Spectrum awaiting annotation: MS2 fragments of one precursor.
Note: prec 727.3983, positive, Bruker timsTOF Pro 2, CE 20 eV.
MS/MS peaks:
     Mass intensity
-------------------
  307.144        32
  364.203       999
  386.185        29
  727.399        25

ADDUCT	[2M+H]+
NEUTRAL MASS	363.1947
PRECURSOR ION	C44H51N6O4+
FRAGMENTS	364.203 C22H26N3O2+, 307.144 C19H19N2O2+
FORMULA	C22H25N3O2
RDBE	12
GROUPS	amide, lactam, aniline nitrogen, benzene ring
SMILES	Cc1ccc(N2CCC(Nc3cc(C(=O)NC4CC4)ccc3C)C2=O)cc1
NAME	N-cyclopropyl-4-methyl-3-{[1-(4-methylphenyl)-2-oxopyrrolidin-3-yl]amino}benzamide
